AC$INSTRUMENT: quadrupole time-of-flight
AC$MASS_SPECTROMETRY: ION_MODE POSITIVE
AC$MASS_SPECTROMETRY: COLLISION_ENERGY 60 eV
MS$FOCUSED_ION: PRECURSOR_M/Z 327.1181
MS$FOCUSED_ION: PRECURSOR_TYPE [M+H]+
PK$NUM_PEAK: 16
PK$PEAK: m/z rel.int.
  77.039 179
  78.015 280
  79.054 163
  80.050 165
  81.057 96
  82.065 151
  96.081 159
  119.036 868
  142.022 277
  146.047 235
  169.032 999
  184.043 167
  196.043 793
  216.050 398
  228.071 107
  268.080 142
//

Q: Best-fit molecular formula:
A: C13H13F3N6O
Q: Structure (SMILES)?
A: O=C1CC2(CCN(c3nc(C(F)(F)F)nc4[nH]cnc34)C2)CN1
Q: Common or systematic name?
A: 7-[2-(trifluoromethyl)-9H-purin-6-yl]-2,7-diazaspiro[4.4]nonan-3-one
